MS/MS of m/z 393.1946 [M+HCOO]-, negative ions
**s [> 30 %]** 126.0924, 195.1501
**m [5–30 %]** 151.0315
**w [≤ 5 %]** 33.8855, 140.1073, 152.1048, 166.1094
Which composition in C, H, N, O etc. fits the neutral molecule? C18H25FN4O2
Index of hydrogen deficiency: 8
Any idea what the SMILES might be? O=C(NCc1ccc(F)cn1)N1CCN(C(=O)C2CCCCC2)CC1
Which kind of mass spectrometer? Bruker timsTOF Pro 2
Collision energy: 40 eV
CCS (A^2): 201.1
